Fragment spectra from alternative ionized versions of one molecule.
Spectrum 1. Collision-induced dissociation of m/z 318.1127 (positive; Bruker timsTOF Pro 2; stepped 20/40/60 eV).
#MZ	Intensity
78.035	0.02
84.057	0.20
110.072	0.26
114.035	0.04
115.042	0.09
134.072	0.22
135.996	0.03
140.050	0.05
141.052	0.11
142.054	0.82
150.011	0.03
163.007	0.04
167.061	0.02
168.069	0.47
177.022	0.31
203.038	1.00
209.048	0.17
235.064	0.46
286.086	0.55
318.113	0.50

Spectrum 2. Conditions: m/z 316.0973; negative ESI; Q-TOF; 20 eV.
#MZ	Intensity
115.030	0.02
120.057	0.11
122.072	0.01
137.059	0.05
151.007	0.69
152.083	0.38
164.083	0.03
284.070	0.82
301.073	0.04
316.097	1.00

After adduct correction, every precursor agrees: 317.1054 from 318.1127 as [M+H]+, 317.1046 from 316.0973 as [M-H]-.
Formula: C15H16ClN5O
Fragments: from the [M+H]+ precursor, 286.086 C14H13ClN5+; 235.064 C12H12ClN2O+; 203.038 C11H8ClN2+; 177.022 C9H6ClN2+; 110.072 C5H8N3+
Smiles: COC1CC(c2nc(C)n[nH]2)N(c2ccc(C#N)c(Cl)c2)C1
